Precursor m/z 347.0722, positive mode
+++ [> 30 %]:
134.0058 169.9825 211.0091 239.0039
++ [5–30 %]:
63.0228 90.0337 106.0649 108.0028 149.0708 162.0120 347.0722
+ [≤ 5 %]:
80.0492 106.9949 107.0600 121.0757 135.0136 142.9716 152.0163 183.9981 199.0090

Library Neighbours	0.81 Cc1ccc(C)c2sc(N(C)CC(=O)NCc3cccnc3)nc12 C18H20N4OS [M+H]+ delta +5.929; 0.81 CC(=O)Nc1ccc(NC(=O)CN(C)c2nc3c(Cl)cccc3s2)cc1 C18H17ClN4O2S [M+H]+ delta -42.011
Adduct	[M+H]+
Neutral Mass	346.0655
Candidate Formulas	C16H15ClN4OS (-1.7 ppm), C15H19ClO5S (+2.2 ppm), C11H9F3N6O4 (+3.4 ppm), C15H13F3O6 (-4.3 ppm), C13H16ClFN4O2S (-5.0 ppm); 59 CHNOPSFCl formulas within 5 ppm
Formula	C16H15ClN4OS
Fragments	239.0039 C10H8ClN2OS+, 211.0091 C9H8ClN2S+, 169.9825 C7H5ClNS+, 149.0708 C8H9N2O+, 134.0058 C7H4NS+, 121.0757 C7H9N2+, 90.0337 C6H4N+, 63.0228 C5H3+
Smiles	CN(CC(=O)NCc1ccncc1)c1nc2c(Cl)cccc2s1
Instrument	Orbitrap ID-X, MSn scans merged into one pseudo-MS2
Collision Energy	NCE 20/30/40/60 merged
